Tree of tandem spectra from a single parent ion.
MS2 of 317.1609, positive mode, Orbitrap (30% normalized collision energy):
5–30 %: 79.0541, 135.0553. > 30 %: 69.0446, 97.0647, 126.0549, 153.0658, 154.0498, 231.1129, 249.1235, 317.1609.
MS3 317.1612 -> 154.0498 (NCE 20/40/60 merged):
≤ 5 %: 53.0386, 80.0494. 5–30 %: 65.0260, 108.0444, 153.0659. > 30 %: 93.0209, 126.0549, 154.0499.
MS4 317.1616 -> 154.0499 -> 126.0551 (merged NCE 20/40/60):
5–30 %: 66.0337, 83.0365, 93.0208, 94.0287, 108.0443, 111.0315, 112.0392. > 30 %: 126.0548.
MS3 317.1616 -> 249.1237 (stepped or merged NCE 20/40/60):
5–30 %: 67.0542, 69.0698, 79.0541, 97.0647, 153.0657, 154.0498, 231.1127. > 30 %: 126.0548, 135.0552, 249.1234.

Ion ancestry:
C16H21N4O3+ -(C3H4N2)-> C13H17N2O3+
{"adduct": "[M+H]+", "formula": "C16H20N4O3", "smiles": "COc1cccc(C(=O)NC2CC(Cn3ccnc3)CC2O)n1"}
